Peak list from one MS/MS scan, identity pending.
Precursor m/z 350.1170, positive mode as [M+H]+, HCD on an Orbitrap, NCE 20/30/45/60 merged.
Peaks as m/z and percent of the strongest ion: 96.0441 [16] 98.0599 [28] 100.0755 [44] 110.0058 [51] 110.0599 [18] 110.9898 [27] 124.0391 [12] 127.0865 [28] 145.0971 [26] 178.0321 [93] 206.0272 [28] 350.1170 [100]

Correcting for [M+H]+, the parent compound comes out at 350.1170 - 1.0073 = 349.1097 Da.
Candidate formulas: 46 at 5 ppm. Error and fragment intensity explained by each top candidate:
C16H19N3O4S +0.3 ppm, 100%
C14H21F2N3OS2 +0.9 ppm, 82%
C11H20ClN7O2S +2.7 ppm, 92%
C13H20FN3O5S -3.0 ppm, 92%
C10H20N7O3PS +3.2 ppm, 100%
Candidate C16H19N3O4S preferred (+0.3 ppm, RDBE 9); candidates such as C10H20N7O3PS achieve the same coverage only with more heteroatom kinds.
Interpreting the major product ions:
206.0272 C10H8NO2S+, loss of C6H12N2O2
178.0321 C9H8NOS+, loss of C7H12N2O3
145.0971 C6H13N2O2+, loss of C10H7NO2S
127.0865 C6H11N2O+, loss of C10H9NO3S
124.0391 C6H6NO2+, loss of C10H14N2O2S
110.0599 C6H8NO+, loss of C10H12N2O3S
100.0755 C5H10NO+, loss of C11H10N2O3S
98.0599 C5H8NO+, loss of C11H12N2O3S
96.0441 C5H6NO+, loss of C11H14N2O3S
Substructure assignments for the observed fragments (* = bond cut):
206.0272 *C(=O)Cc1nc(-c2cccs2)oc1C
178.0321 *Cc1nc(-c2cccs2)oc1C
145.0971 *N1CCC(O)(C(N)=O)CC1
127.0865 *N1CCC(*)(C(N)=O)CC1
Annotation: Cc1oc(-c2cccs2)nc1CC(=O)N1CCC(O)(C(N)=O)CC1, C16H19N3O4S
